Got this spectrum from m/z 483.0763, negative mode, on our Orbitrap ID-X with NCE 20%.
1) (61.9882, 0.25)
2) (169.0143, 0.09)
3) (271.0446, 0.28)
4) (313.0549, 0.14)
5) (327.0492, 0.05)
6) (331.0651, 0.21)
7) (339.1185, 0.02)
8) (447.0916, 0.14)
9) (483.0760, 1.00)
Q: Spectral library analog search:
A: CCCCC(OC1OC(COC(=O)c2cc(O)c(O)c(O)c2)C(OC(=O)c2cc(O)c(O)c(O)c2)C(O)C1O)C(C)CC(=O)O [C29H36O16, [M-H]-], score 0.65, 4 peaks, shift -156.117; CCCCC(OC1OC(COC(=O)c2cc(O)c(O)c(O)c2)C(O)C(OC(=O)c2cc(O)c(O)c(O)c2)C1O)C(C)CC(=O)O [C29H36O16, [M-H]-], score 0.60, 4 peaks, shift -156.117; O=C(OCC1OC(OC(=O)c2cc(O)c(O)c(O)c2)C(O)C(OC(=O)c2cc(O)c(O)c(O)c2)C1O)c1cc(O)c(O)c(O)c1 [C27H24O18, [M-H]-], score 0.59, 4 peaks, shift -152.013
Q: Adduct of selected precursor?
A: [M-H]-
Q: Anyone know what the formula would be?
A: C20H20O14
Q: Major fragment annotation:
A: 331.0651 C13H15O10-; 313.0549 C13H13O9-; 271.0446 C11H11O8-
Q: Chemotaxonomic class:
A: Tannins
Q: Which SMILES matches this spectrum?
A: O=C(OCC1OC(OC(=O)c2cc(O)c(O)c(O)c2)C(O)C(O)C1O)c1cc(O)c(O)c(O)c1
